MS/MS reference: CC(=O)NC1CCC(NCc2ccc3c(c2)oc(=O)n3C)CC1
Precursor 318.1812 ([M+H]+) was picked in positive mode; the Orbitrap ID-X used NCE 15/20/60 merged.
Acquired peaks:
strong (>30%): 162.0550 [C9H8NO2+]
medium (5-30%): 103.0414 [C7H5N+] 118.0650 [C8H8N+]
weak (<5%): 77.0383 [C6H5+] 91.0540 [C7H7+] 95.0489 [C6H7O+]
